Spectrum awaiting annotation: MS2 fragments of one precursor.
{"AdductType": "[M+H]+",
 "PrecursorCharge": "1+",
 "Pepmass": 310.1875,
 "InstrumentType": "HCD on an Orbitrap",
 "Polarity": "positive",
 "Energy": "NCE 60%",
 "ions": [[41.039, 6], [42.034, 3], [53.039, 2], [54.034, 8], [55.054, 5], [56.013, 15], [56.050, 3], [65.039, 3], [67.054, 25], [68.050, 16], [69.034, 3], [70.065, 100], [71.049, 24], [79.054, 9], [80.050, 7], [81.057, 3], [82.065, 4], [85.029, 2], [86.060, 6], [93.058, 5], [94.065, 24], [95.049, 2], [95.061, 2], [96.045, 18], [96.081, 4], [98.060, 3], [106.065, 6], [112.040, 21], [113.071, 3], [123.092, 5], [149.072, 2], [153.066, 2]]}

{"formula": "C14H23N5O3", "groups": "methoxy; urea; pyrrolidine", "smiles": "COCc1cn(C2CCN(C(=O)NC3CCOCC3)C2)nn1"}
